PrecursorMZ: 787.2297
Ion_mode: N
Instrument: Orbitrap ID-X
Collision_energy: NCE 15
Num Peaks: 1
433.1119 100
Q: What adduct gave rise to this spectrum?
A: [M+HCOO]-
Q: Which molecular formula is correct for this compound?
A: C33H42O19
Q: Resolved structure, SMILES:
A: CC1OC(OCC2OC(Oc3c(-c4ccc(OCCO)c(OCCO)c4)oc4cc(OCCO)cc(O)c4c3=O)C(O)C(O)C2O)C(O)C(O)C1O
Q: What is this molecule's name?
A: Troxerutin
